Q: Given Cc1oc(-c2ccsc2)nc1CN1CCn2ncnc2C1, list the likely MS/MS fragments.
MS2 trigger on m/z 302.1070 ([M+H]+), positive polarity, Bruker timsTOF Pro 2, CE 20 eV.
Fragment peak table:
178.0325:100 125.0824:6 180.0305:6 302.1066:5
Ion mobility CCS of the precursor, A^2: 165.0
